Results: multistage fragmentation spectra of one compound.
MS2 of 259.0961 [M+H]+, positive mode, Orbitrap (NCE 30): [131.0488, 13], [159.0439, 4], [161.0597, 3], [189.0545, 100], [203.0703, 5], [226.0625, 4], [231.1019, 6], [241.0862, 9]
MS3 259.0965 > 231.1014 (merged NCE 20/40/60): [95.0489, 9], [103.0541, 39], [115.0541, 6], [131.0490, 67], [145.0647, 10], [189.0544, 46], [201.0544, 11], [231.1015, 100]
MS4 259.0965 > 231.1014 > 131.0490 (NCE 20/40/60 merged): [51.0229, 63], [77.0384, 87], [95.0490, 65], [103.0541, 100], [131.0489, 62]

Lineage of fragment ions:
C15H15O4+ -(CO)-> C14H15O3+ -(C5H8O2)-> C9H7O+
FORMULA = C15H14O4
CLASS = Phenylpropanoids and polyketides / Coumarins and derivatives
NP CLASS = Shikimates and Phenylpropanoids / Coumarins / Simple coumarins
SMILES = C=C(C)C(=O)Cc1c(OC)ccc2ccc(=O)oc12
NAME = Murrayone
REPORTED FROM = Murraya gleniei, Murraya paniculata, among others
